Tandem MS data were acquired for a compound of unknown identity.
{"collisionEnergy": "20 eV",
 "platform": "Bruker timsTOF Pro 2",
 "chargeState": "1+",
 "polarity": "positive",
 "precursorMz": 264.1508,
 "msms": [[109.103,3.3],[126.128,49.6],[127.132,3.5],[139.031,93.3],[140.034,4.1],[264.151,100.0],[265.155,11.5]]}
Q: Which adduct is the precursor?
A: [M+H]+
Q: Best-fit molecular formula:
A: C14H18FN3O
Q: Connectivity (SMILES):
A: O=C(Nc1ccc(F)nc1)N1CC2(CCCCC2)C1
